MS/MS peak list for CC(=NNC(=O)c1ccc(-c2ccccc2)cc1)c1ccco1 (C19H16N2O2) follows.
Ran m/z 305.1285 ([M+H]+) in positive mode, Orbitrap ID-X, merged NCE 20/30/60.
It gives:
+++, >30%	108.0442 [C6H6NO+], 181.0647 [C13H9O+], 305.1284 [C19H17N2O2+]
++, 5-30%	53.0383, 80.0491 [C5H6N+], 151.0501 [C7H7N2O2+], 152.0616 [C12H8+], 153.0695 [C12H9+]
